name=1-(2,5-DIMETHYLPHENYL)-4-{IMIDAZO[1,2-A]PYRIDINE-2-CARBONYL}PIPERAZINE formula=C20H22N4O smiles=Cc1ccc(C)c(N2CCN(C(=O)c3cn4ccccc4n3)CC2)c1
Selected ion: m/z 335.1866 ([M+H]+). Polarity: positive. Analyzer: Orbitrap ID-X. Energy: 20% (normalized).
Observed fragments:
Strong (above 30% of base peak) | 188.0817 [C10H10N3O+], 335.1863 [C20H23N4O+]
Medium (5-30%) | 214.0975 [C12H12N3O+], 292.1445 [C18H18N3O+]
Weak (below 5%) | 317.1760 [C20H21N4+]
